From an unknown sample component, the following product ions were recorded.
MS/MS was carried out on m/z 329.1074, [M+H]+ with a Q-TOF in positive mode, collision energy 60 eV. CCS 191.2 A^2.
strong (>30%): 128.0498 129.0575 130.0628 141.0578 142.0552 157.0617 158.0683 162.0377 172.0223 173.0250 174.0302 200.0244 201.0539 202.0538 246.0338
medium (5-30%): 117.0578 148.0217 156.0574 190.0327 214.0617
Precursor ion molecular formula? C16H17N4O2S+. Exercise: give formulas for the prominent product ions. 214.0617 C11H8N3O2+, 201.0539 C10H7N3O2+. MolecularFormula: C16H16N4O2S. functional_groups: carboxylic acid, pyridine, pyrazole, thiazole. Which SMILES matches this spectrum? CCC(C)n1ncc2c(C(=O)O)cc(C=Cc3cncs3)nc21.
